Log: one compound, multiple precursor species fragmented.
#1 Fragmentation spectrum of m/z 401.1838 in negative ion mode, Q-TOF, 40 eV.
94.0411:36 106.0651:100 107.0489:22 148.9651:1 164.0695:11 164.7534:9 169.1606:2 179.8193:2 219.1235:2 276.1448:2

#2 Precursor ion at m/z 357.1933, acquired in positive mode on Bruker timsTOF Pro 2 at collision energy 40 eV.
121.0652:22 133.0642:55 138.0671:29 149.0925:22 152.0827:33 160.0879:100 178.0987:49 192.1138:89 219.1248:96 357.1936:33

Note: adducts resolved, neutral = 356.1856 from 401.1838 as [M+HCOO]-, 356.1860 from 357.1933 as [M+H]+.
Q: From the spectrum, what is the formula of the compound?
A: C19H24N4O3
Q: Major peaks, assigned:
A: from the [M+H]+ precursor, 219.1248 C11H15N4O+, 192.1138 C10H14N3O+, 178.0987 C9H12N3O+, 160.0879 C9H10N3+, 133.0642 C9H9O+
Q: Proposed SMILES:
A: COC1CC(CNC(=O)COc2ccccc2C)N(c2ccncn2)C1
Q: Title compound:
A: N-{[(2R,4R)-4-methoxy-1-(pyrimidin-4-yl)pyrrolidin-2-yl]methyl}-2-(2-methylphenoxy)acetamide
